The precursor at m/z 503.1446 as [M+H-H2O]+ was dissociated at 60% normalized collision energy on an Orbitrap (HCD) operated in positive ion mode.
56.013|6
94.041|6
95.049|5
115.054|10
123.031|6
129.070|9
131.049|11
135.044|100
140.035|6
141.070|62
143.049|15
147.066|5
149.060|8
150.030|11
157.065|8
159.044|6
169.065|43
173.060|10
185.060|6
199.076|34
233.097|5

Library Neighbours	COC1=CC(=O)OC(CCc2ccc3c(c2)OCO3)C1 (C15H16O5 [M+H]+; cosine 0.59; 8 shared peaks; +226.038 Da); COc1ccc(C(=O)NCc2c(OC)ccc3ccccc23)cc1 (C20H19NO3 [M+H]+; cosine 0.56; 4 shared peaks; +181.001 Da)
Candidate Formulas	C21H28ClF6N2O2P (-0.4 ppm), C27H24N2O9 (-0.6 ppm), C15H31ClF2N2O13 (-0.7 ppm), C22H21N10O4P (-1.1 ppm); 266 CHNOPSFCl formulas within 5 ppm
Formula	C27H24N2O9
Smiles	C1CN(C(=O)Oc2ccc([N+](=O)[O-])cc2)CCC1C(O)(c1ccc2c(c1)OCO2)c1ccc2c(c1)OCO2
